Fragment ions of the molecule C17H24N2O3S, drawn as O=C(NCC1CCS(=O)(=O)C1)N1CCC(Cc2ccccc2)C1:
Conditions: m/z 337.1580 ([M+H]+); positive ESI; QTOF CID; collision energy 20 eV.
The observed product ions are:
BIG PEAKS [over 30%]:
145.1021 [C11H13+] 188.1077 [C12H14NO+] 337.1587 [C17H25N2O3S+]
MID-SIZE PEAKS [5 to 30%]:
143.0864 [C11H11+]
SMALL PEAKS [up to 5%]:
91.0553 [C7H7+] 162.1286 [C11H16N+]
CCS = 182.0
